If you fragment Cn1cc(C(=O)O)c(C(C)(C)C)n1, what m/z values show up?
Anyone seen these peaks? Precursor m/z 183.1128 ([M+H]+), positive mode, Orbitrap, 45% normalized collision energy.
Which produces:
41.0384 [13] [C3H5+] 42.0337 [9] 56.0492 [10]
57.0696 [100] [C4H9+] 83.0600 [36] [C4H7N2+] 109.0393 [14] [C5H5N2O+]
127.0498 [27] [C5H7N2O2+] 149.0706 [10] [C8H9N2O+] 153.0655 [5] [C7H9N2O2+]
167.0811 [5] [C8H11N2O2+] 168.0890 [6] [C8H12N2O2+] 183.1125 [10] [C9H15N2O2+]
